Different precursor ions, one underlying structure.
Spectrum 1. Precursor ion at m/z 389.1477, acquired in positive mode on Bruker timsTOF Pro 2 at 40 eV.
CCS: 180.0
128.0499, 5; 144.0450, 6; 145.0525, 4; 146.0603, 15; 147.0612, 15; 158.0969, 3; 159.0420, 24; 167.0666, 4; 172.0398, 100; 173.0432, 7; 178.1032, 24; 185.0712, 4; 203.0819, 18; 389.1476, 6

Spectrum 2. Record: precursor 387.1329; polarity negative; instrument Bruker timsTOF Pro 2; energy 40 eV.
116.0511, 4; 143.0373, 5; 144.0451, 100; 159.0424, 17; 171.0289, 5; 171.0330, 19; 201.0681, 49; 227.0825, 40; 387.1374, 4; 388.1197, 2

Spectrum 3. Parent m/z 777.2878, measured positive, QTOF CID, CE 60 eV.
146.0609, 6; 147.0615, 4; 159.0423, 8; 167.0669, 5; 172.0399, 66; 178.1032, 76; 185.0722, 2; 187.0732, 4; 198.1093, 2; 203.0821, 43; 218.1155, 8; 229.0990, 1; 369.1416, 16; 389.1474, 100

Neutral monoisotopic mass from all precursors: 388.1404 from 389.1477 as [M+H]+, 388.1402 from 387.1329 as [M-H]-, 388.1403 from 777.2878 as [2M+H]+.
1. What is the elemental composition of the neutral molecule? C21H19F3N2O2
2. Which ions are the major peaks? from the [M-H]- precursor, 227.0825 C13H11N2O2-, 201.0681 C11H9N2O2-, 171.0330 C10H5NO2-, 159.0424 C8H6F3-, 144.0451 C9H6NO-
3. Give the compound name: N-methyl-1-oxo-N-{1-[2-(trifluoromethyl)phenyl]propan-2-yl}-1,2-dihydroisoquinoline-4-carboxamide
4. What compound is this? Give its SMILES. FC(F)(F)c1ccccc1CC(C)N(C)C(=O)c1c[nH]c(=O)c2ccccc12
